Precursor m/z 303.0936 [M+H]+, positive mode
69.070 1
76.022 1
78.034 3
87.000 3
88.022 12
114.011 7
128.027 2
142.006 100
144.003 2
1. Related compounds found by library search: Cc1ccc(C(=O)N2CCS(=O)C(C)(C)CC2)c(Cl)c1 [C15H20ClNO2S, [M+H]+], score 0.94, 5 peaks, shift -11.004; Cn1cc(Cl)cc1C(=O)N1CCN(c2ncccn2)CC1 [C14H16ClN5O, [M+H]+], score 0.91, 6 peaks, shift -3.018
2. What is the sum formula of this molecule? C13H19ClN2O2S
3. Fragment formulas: 142.006 C6H5ClNO+; 114.011 C5H5ClN+; 88.022 C3H6NS+
4. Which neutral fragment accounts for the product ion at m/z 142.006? C7H15NOS
5. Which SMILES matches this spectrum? Cn1cc(Cl)cc1C(=O)N1CCS(=O)C(C)(C)CC1
6. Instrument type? Bruker timsTOF Pro 2
7. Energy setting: 40 eV
8. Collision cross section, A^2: 164.6
